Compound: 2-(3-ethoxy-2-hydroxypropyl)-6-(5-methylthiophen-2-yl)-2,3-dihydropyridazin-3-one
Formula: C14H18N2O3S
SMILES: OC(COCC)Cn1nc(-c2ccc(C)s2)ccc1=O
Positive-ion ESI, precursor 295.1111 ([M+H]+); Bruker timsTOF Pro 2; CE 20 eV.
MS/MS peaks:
| Peak m/z | INTENSITY | Ion |
| ---: | ---: | ---: |
| 85.065 | 2 | C5H9O+ |
| 193.044 | 4 | C9H9N2OS+ |
| 205.044 | 11 | C10H9N2OS+ |
| 231.059 | 2 | C12H11N2OS+ |
| 249.070 | 100 | C12H13N2O2S+ |
| 277.101 | 14 | C14H17N2O2S+ |
| 295.111 | 6 | C14H19N2O3S+ |
